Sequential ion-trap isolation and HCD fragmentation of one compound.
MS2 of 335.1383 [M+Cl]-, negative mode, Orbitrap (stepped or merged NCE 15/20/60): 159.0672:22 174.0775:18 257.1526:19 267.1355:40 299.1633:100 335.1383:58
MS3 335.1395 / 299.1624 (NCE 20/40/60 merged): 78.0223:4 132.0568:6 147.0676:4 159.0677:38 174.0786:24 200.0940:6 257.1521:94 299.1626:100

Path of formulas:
C15H20ClN6O-, minus ClH gives C15H19N6O-
Formula	C15H20N6O
Smiles	CC(=O)N1CCC(Nc2ccc3nnc(C4CC4)n3n2)CC1
